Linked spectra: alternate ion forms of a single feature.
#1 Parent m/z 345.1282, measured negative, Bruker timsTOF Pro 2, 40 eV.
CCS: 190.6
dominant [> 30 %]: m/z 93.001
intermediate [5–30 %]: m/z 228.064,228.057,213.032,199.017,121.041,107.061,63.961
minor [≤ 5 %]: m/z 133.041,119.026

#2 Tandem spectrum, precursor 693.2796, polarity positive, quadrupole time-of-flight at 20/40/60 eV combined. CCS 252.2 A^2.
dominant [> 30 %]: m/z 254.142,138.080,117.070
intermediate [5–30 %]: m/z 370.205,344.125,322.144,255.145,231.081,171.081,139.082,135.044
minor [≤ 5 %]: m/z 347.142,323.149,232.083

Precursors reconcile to 346.1355 from 345.1282 as [M-H]-; 346.1362 from 693.2796 as [2M+H]+.
Formula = C18H22N2O3S
Fragments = from the [2M+H]+ precursor, 138.080 C7H10N2O+, 117.070 C9H9+
Smiles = CCS(=O)(=O)Nc1ccc(NC2CCc3ccccc32)cc1OC
